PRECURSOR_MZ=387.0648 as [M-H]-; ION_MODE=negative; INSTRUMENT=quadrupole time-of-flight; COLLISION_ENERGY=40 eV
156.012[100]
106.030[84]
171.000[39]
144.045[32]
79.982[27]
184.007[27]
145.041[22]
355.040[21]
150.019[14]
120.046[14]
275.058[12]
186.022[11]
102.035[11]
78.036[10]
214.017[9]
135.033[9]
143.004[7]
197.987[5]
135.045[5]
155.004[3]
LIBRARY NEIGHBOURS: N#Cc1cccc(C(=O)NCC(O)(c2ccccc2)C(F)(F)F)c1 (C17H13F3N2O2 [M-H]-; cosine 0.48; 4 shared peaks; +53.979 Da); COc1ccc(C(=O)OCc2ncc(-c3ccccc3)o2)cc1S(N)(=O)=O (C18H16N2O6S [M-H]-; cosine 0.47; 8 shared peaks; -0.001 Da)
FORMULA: C18H16N2O6S
FRAGMENTS: 184.007 C7H6NO3S-; 171.000 C6H5NO3S-; 156.012 C6H6NO2S-; 144.045 C9H6NO-; 79.982 H2NO2S-
GROUPS: ester, methoxy, sulfonamide, benzene ring
SMILES: COc1ccc(S(N)(=O)=O)cc1C(=O)OCc1ncc(-c2ccccc2)o1
